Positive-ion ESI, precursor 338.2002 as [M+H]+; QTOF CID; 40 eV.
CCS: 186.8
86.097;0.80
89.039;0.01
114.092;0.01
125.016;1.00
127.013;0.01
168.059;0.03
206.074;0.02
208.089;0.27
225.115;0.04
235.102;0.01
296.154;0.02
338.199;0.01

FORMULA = C18H28ClN3O
FRAGMENTS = 225.115 C12H18ClN2+; 208.089 C12H15ClN+; 125.016 C7H6Cl+; 86.097 C5H12N+
SMILES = C(=O)(CN(C)C(C)C)NC1CCN(Cc2ccc(Cl)cc2)CC1
